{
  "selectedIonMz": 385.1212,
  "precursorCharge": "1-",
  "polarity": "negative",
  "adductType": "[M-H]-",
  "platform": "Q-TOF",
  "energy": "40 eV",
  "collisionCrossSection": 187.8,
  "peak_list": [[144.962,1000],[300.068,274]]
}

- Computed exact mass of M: 386.1276
- What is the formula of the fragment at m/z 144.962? C6H3Cl2-
- Candidate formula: C17H24Cl2N4O2
- Structural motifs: amide; tertiary amine; urea; benzene ring; pyrrolidine; aryl chloride
- Identify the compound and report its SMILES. CC(C)NC(=O)NCCN1CCC(NC(=O)c2cc(Cl)cc(Cl)c2)C1
